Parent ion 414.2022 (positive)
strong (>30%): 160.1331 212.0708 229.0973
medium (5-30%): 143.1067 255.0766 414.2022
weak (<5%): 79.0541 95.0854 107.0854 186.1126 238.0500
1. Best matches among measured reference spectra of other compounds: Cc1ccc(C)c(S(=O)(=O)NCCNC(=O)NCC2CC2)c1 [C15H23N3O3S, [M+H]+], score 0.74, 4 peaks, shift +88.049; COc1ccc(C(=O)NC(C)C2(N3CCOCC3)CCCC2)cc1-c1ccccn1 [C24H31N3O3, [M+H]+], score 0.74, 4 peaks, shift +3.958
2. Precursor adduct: [M+H]+
3. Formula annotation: C22H27N3O5
4. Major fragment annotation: 255.0766 C14H11N2O3+, 229.0973 C13H13N2O2+, 212.0708 C13H10NO2+, 160.1331 C8H18NO2+, 143.1067 C8H15O2+
5. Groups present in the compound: amide; alcohol; urea; benzene ring
6. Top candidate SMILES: NC(=O)c1ccccc1Oc1ccc(NC(=O)NC(CCO)C2CCOCC2)cc1
7. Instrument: Orbitrap ID-X
8. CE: 20% (normalized)
